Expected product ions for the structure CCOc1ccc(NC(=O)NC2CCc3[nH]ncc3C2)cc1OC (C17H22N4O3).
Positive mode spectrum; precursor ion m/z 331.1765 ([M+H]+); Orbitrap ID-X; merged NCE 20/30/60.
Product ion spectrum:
121.0757:100,138.1025:52,94.0647:21,108.0440:18,331.1773:14,80.0491:11,168.1017:9,105.0697:5,164.0816:5,183.1135:5,138.0547:5,149.0706:4
